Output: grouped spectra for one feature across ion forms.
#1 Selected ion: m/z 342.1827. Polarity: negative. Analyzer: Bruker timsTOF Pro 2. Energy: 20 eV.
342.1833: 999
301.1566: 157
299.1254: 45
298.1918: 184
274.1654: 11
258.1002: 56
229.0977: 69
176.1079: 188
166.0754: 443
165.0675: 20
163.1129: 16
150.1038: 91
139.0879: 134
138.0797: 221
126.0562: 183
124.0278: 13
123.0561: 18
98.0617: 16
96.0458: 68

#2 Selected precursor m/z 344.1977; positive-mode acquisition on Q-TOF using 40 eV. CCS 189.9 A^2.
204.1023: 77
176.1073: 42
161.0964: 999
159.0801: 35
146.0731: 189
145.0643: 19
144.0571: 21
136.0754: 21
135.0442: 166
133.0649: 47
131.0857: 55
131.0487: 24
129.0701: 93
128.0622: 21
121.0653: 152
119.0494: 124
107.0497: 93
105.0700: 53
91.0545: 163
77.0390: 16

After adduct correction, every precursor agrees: 343.1900 from 342.1827 as [M-H]-, 343.1904 from 344.1977 as [M+H]+.
- Assigned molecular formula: C19H25N3O3
- Formula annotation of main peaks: from the [M+H]+ precursor, 161.0964 C11H13O+; 146.0731 C8H8N3+; 121.0653 C8H9O+; 119.0494 C8H7O+; 91.0545 C7H7+
- Name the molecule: 3-(4-methoxyphenyl)-N-[3-methyl-5-(propan-2-yl)-1,2-oxazol-4-yl]pyrrolidine-1-carboxamide
- Canonical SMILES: N(C(=O)N1CCC(c2ccc(OC)cc2)C1)c1c(C)noc1C(C)C
